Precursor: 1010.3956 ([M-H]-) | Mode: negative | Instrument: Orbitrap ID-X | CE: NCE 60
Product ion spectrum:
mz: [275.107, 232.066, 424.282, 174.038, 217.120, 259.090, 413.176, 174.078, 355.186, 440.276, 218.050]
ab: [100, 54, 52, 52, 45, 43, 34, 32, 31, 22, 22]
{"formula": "C50H62ClN11O6S2", "precursor_ion": "C50H61ClN11O6S2-", "smiles": "Cc1nc(Nc2ncc(C(=O)Nc3c(C)cccc3Cl)s2)cc(N2CCN(C(=O)CCCCCCC(=O)NC(C(=O)N3CC(O)CC3C(=O)NCc3ccc(-c4scnc4C)cc3)C(C)(C)C)CC2)n1"}
